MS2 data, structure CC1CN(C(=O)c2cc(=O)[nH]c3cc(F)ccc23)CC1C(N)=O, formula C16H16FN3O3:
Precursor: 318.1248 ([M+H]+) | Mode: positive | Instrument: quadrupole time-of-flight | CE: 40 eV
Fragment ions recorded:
134.040 100
162.035 91
190.030 55
273.105 2
